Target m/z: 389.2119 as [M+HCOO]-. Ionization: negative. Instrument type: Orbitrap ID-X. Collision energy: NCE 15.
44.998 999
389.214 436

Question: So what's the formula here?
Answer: C17H32N2O3S
Question: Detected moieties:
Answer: sulfone, urea
Question: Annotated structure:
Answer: CC1CCCCC1CCNC(=O)NC1CCCC(S(C)(=O)=O)C1
